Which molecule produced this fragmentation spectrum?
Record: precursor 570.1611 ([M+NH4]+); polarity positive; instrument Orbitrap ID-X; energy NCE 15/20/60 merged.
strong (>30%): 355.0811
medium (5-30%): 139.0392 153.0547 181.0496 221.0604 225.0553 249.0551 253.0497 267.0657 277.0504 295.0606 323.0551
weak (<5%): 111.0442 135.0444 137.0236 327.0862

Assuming [M+NH4]+, what neutral mass results? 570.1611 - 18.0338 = 552.1273 Da.
My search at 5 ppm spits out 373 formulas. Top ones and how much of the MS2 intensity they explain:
C24H21ClN8O6 0.0 ppm, 100%
C21H24N6O10S -0.3 ppm, 100%
C23H21N8O7P +0.3 ppm, 100%
C28H24O12 +0.9 ppm, 100%
Equal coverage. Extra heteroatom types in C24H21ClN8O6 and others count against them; C28H24O12 stands (+0.9 ppm, RDBE 17).
Fragment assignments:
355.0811 C19H15O7+, loss of C9H13NO5
295.0606 C17H11O5+, loss of C11H17NO7
249.0551 C16H9O3+, loss of C12H19NO9
221.0604 C15H9O2+, loss of C13H19NO10
153.0547 C8H9O3+, loss of C20H19NO9
Likely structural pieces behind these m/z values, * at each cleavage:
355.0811 *C(=O)C=Cc1ccc(O)c2c1C(C(=O)OC)C(c1ccc(O)c(O)c1)O2
153.0547 *OC(*)Cc1ccc(O)c(O)c1
Chemical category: Phenylpropanoids and polyketides > 2-arylbenzofuran flavonoids
Solution: Monomethyl lithospermate (C28H24O12), SMILES COC(=O)C1c2c(C=CC(=O)OC(Cc3ccc(O)c(O)c3)C(=O)O)ccc(O)c2OC1c1ccc(O)c(O)c1.
